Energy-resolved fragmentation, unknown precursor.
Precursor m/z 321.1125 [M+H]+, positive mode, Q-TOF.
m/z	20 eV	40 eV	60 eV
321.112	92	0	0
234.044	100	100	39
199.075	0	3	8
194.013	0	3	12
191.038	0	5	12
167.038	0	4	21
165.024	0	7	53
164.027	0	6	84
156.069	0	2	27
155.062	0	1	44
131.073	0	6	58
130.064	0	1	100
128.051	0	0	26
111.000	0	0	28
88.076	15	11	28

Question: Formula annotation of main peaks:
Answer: 234.044 C11H9ClN3O+; 191.038 C10H8ClN2+; 156.069 C10H8N2+; 111.000 C6H4Cl+; 88.076 C4H10NO+
Question: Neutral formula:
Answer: C15H17ClN4O2
Question: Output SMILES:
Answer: Cc1cc(NC(=O)N2CCOCC2)nn1-c1cccc(Cl)c1
Question: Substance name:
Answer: N-[1-(3-chlorophenyl)-5-methyl-1H-pyrazol-3-yl]morpholine-4-carboxamide
